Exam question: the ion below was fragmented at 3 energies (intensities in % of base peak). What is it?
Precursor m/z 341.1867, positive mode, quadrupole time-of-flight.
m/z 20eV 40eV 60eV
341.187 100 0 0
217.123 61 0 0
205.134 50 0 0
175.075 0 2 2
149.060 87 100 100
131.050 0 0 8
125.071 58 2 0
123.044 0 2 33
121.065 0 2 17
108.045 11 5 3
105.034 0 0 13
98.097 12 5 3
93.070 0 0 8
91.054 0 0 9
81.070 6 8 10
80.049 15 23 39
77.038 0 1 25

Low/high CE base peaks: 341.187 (C20H25N2O3+) / 149.060 (C9H9O2+).
Q: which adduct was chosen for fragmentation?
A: [M+H]+
Q: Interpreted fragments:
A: 217.123 C14H17O2+; 205.134 C12H17N2O+; 149.060 C9H9O2+; 125.071 C6H9N2O+; 123.044 C7H7O2+; 121.065 C8H9O+; 108.045 C6H6NO+; 105.034 C7H5O+
Q: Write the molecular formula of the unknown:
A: C20H24N2O3
Q: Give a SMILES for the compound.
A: C1CCCC1(CNC(=O)Cc1ccc[nH]1)c1ccc2c(c1)OCCO2
